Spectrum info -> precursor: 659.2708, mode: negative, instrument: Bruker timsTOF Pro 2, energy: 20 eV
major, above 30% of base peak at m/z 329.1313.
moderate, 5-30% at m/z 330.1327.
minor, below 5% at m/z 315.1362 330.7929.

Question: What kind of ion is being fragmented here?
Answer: [2M-H]-
Question: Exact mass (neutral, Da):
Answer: 330.1380
Question: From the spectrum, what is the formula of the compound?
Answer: C18H19FN2O3
Question: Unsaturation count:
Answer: 10
